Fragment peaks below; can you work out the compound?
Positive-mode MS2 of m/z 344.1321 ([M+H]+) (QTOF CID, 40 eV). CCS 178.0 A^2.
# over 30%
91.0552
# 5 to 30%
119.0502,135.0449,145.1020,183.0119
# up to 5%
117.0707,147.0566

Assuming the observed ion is [M+H]+, M is 344.1321 - 1.0073 = 343.1248 Da.
10 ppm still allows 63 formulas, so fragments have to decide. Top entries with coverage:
C12H21N7OS2 -0.2 ppm, 100%
C19H21NO3S +1.8 ppm, 99%
C11H17N7O6 +2.3 ppm, 100%
Same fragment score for C19H21NO3S and C11H17N7O6; reported formula C19H21NO3S (error +1.8 ppm, RDBE 10).
Product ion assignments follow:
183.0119 C8H7O3S+, loss of C11H15N
145.1020 C11H13+, loss of C8H9NO3S
119.0502 C8H7O+, loss of C11H15NO2S
117.0707 C9H9+, loss of C10H13NO3S
91.0552 C7H7+, loss of C12H15NO3S; benzyl/tropylium
Explained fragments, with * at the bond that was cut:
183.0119 *S(=O)(=O)c1ccc2c(c1)CCO2
145.1020 *CC1(c2ccccc2)CCC1
119.0502 *c1ccc2c(c1)CCO2
The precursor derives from N-[(1-phenylcyclobutyl)methyl]-2,3-dihydro-1-benzofuran-5-sulfonamide (C19H21NO3S), SMILES O=S(=O)(NCC1(c2ccccc2)CCC1)c1ccc2c(c1)CCO2.
